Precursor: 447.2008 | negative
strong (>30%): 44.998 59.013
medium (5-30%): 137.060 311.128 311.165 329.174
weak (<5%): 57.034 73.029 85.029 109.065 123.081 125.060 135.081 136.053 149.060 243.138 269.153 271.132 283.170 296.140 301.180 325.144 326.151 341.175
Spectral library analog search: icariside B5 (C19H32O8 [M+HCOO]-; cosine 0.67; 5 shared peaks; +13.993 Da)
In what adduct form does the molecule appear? [M+HCOO]-
Q: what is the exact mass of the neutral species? 402.2042
Suggest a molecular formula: C23H30O6
Exercise: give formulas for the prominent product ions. 329.174 C20H25O4-, 311.128 C19H19O4-, 137.060 C8H9O2-, 59.013 C2H3O2-, 44.998 CHO2-
MS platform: Orbitrap ID-X
Energy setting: NCE 60
